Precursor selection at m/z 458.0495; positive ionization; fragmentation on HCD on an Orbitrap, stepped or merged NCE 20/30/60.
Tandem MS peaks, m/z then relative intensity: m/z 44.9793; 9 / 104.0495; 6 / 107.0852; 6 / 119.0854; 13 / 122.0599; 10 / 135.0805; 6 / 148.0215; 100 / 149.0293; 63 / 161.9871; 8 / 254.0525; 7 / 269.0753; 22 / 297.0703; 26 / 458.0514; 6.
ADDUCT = [M+H]+
FORMULA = C22H17Cl2N3O2S
SMILES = Cc1cc(OCc2nc3ccccc3s2)ccc1NC(=O)Nc1ccc(Cl)c(Cl)c1
NAME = diflapolin
